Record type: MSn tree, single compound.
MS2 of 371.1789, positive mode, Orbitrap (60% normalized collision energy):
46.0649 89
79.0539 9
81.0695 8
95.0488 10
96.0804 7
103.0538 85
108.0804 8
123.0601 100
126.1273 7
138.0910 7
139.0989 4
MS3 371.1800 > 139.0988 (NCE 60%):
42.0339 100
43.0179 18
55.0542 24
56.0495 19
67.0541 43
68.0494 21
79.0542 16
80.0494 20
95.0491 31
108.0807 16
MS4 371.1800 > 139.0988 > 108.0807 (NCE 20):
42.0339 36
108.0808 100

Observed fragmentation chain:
C18H28FN2O3S+ -(C10H15FNO2S)-> C8H13NO+ -(CH3O)-> C7H10N+
1. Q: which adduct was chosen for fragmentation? [M+H]+
2. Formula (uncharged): C18H27FN2O3S
3. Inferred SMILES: CN(C)C1CCC2C(C1)OCCN2S(=O)(=O)CCc1ccc(F)cc1
